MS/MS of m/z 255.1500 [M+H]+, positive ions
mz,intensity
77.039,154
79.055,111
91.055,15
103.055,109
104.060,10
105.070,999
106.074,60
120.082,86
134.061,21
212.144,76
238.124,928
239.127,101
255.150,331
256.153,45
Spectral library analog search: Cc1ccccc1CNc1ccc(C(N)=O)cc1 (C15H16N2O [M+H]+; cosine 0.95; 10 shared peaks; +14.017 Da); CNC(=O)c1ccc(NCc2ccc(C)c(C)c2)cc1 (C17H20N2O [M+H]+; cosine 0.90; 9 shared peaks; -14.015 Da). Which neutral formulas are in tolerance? C13H19FN2O2 (-1.3 ppm), C8H20ClFN6 (+2.1 ppm), C16H18N2O (+3.2 ppm), C11H18F4N2 (+8.3 ppm), C12H24ClFO2 (-8.5 ppm); 13 CHNOPSFCl formulas within 10 ppm. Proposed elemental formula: C16H18N2O. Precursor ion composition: C16H19N2O+. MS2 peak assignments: 238.124 C16H16NO+, 105.070 C8H9+, 77.039 C6H5+. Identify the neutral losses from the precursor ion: H3N (ammonia) to 238.124. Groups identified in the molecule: amide, aniline nitrogen, benzene ring. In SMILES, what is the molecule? c1cc(C)cc(CNc2ccc(C(N)=O)c(C)c2)c1. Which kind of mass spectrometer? Bruker timsTOF Pro 2. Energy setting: stepped 20/40/60 eV.
